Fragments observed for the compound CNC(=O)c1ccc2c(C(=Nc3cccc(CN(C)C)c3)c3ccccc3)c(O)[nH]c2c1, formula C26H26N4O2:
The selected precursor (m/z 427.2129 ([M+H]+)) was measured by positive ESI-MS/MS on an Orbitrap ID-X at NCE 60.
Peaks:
58.0288	679	C2H4NO+
193.0889	398	C14H11N+
194.0966	999	C14H12N+
204.0811	444	C15H10N+
219.0921	822	C15H11N2+
222.0916	460
280.1125	535
295.1234	480	C21H15N2+
297.1394	563	C21H17N2+
307.1234	406	C22H15N2+
310.1105	647	C21H14N2O+
325.1337	816	C22H17N2O+
